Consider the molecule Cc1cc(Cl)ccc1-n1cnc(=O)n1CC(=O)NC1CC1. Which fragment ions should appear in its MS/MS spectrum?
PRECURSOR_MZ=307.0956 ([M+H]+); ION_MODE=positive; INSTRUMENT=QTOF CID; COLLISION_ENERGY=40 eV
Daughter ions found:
117.0577,100.0
152.0263,35.5
179.0374,31.8
71.0244,18.9
167.0374,10.3
125.0154,9.0 = C7H6Cl+
250.0384,8.9 = C11H9ClN3O2+
116.0493,6.6
